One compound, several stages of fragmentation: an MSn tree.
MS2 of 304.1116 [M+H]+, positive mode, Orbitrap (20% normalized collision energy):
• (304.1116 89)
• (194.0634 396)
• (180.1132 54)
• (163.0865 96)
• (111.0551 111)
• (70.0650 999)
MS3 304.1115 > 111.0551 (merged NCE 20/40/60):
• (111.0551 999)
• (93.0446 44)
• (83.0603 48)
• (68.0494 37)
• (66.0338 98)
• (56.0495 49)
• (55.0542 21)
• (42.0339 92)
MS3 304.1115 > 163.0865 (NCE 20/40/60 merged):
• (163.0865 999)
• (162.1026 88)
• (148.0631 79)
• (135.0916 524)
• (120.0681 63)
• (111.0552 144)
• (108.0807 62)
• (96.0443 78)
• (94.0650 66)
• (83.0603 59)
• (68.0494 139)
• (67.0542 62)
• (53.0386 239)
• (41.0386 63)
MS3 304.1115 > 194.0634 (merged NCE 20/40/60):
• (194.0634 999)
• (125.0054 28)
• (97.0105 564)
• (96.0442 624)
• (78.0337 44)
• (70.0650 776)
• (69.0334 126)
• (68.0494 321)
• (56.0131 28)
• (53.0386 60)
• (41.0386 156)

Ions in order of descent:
C15H18N3O2S+ -(C10H11NOS)-> C5H7N2O+
C15H18N3O2S+ -(C6H7NOS)-> C9H11N2O+
C15H18N3O2S+ -(C5H6N2O)-> C10H12NOS+
Question: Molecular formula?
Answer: C15H17N3O2S
Question: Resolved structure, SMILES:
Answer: Cc1ccc(OC2CCN(C(=O)Cc3cccs3)C2)nn1
